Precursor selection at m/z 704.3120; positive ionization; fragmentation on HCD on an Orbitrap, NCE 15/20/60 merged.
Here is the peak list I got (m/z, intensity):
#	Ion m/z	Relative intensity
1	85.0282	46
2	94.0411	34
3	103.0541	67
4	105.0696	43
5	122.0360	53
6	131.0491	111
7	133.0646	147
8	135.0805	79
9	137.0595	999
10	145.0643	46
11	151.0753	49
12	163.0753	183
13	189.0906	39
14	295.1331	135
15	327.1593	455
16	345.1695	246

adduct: [M+NH4]+
neutral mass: 686.2786
precursor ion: C32H50NO16+
fragments: 345.1695 C20H25O5+, 327.1593 C20H23O4+, 163.0753 C10H11O2+, 137.0595 C8H9O2+, 133.0646 C9H9O+
formula: C32H46O16
rdbe: 10
class: Lignans, neolignans and related compounds > Lignan glycosides
groups: phenol; alcohol; methoxy; glycoside; benzene ring
smiles: c1(CC(COC2OC(CO)C(O)C(O)C2O)C(COC2OC(CO)C(O)C(O)C2O)Cc2ccc(O)c(OC)c2)ccc(O)c(OC)c1
name: Secoisolariciresinol diglucoside
